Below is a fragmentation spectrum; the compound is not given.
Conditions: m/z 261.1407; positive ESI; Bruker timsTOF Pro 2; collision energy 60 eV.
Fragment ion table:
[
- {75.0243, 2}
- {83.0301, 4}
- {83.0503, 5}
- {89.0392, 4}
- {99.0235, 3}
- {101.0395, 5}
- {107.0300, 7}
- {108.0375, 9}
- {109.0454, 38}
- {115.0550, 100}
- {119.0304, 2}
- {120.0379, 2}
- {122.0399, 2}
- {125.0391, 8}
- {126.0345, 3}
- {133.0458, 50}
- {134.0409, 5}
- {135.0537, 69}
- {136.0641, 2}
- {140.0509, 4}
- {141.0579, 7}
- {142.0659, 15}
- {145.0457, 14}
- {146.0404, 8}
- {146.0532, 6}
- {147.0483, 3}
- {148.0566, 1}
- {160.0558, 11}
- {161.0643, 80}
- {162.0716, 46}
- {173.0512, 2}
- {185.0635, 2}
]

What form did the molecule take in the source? [M+H]+. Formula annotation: C15H17FN2O. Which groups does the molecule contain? amide, benzene ring, indole, aryl fluoride. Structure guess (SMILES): C(Cc1c[nH]c2cc(F)ccc12)NC(=O)C1CC1C.
